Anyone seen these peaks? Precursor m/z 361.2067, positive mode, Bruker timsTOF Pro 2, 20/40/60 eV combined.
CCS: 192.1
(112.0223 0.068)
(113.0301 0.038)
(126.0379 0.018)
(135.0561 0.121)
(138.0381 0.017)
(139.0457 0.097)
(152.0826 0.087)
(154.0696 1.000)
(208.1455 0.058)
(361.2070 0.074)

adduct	[M+H]+
neutral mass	360.1984
candidate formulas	C16H26F6N2 (-1.7 ppm), C19H28N4OS (+2.9 ppm), C13H31Cl2FN6 (+6.4 ppm); 42 CHNOPSFCl formulas within 10 ppm
formula	C19H28N4OS
precursor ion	C19H29N4OS+
fragments	208.1455 C11H18N3O+; 154.0696 C8H12NS+; 152.0826 C7H10N3O+; 139.0457 C7H9NS+; 135.0561 C7H7N2O+
smiles	CCC(C)(NC(=O)c1cc(C2CC2)n(C(C)(C)C)n1)c1nc(C)cs1
